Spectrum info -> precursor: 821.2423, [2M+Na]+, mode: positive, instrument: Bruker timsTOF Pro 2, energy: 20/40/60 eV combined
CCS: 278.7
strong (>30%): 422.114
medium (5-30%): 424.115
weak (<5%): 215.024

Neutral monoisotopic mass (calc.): 399.1253. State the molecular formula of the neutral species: C20H21N3O4S. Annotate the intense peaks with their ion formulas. 422.114 C20H21N3NaO4S+. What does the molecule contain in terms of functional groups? amide, imide, phenol, benzene ring, thiazole. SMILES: O=C(CCN1C(=O)C2CCCCC2C1=O)Nc1nc(-c2ccc(O)cc2)cs1. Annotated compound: 3-(1,3-dioxo-octahydro-1H-isoindol-2-yl)-N-[4-(4-hydroxyphenyl)-1,3-thiazol-2-yl]propanamide.
